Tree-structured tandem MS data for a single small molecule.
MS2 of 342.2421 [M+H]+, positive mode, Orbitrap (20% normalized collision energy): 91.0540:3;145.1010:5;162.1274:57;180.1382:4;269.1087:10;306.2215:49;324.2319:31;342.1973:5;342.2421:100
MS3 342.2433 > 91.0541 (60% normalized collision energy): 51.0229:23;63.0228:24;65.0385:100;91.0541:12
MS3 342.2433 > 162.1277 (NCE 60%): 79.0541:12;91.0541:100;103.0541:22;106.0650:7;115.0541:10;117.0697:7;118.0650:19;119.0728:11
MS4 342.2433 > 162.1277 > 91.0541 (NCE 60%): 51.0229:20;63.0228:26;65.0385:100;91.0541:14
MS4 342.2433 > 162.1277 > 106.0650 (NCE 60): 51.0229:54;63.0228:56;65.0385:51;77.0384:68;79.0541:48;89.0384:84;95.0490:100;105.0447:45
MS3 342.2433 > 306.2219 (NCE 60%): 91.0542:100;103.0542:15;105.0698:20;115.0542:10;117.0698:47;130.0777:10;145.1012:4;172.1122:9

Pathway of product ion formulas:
C22H32NO2+ -(C15H25NO2)-> C7H7+
C22H32NO2+ -(C11H16O2)-> C11H16N+ -(C4H9N)-> C7H7+
C22H32NO2+ -(C11H16O2)-> C11H16N+ -(C4H8)-> C7H8N+
C22H32NO2+ -(H4O2)-> C22H28N+
{"formula": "C22H31NO2", "smiles": "CCCC(NC(CCC)C(O)c1ccccc1)C(O)c1ccccc1"}
